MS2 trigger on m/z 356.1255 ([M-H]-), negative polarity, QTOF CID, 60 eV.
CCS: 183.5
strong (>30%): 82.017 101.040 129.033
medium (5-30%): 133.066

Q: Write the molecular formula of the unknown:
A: C18H19N3O5
Q: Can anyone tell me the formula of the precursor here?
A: C18H18N3O5-
Q: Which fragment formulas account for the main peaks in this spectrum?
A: 133.066 C9H9O-; 129.033 C9H5O-; 101.040 C8H5-; 82.017 C3H2N2O-
Q: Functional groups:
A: amide, methoxy, benzene ring, furan, pyrazole
Q: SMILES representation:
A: COCc1c(C(=O)NC2COCC2Oc2cn[nH]c2)oc2ccccc12
